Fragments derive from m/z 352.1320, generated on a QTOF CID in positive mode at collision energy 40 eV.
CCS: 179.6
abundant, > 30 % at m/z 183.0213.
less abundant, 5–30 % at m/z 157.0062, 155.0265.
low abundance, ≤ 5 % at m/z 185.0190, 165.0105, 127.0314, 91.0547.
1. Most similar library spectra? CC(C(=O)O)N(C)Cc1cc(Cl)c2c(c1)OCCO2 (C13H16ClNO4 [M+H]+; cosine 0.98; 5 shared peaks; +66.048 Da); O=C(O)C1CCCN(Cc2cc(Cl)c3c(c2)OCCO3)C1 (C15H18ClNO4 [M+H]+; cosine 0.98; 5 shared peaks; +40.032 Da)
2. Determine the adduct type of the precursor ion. [M+H]+
3. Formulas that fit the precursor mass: C11H22ClN7O2S (+0.9 ppm), C18H22ClNO4 (+2.8 ppm), C11H19ClFN7O3 (+7.2 ppm), C19H17N3O4 (+8.0 ppm), C17H19F2N3OS (+8.6 ppm); 74 CHNOPSFCl formulas within 10 ppm
4. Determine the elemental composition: C18H22ClNO4
5. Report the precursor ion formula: C18H23ClNO4+
6. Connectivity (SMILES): O=C(O)C1CC2CCCCC2N1Cc1cc(Cl)c2c(c1)OCCO2
